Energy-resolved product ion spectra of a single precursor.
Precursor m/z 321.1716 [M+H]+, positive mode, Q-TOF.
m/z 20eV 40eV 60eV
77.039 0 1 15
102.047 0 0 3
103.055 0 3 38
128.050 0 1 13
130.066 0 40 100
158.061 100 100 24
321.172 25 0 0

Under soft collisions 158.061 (C10H8NO+) leads; under hard collisions 130.066 (C9H8N+) leads.
FRAGMENTS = 158.061 C10H8NO+, 130.066 C9H8N+, 128.050 C9H6N+, 77.039 C6H5+
FORMULA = C19H20N4O
SMILES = Cn1ccc2ccc(C(=O)Nc3cccnc3N3CCCC3)cc21
